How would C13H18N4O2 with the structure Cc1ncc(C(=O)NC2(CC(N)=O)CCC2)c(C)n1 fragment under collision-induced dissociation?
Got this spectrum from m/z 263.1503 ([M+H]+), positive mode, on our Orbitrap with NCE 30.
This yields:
# major
95.0492 [C6H7O+],135.0554 [C7H7N2O+],204.1134 [C11H14N3O+]
# moderate
70.0652 [C4H8N+],112.0757 [C6H10NO+],129.1023 [C6H13N2O+],152.0820 [C7H10N3O+],246.1240 [C13H16N3O2+]
# minor
67.0179 [C4H3O+],69.0699 [C5H9+],94.0288 [C5H4NO+],112.0395 [C5H6NO2+],136.0506 [C6H6N3O+],178.0613,190.0613 [C9H8N3O2+]
